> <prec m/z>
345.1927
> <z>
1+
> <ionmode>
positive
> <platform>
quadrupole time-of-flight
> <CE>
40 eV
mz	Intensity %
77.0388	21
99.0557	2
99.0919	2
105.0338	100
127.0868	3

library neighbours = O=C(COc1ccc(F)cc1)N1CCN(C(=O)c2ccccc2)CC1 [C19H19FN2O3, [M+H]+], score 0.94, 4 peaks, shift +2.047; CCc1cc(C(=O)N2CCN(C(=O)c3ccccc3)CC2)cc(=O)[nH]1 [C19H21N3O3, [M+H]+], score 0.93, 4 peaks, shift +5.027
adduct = [M+H]+
formula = C18H24N4O3
fragments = 127.0868 C6H11N2O+, 105.0338 C7H5O+, 77.0388 C6H5+
groups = amide; secondary amine; benzene ring; piperazine
smiles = O=C(C(=O)N1CCN(C(=O)c2ccccc2)CC1)N1CCCNCC1
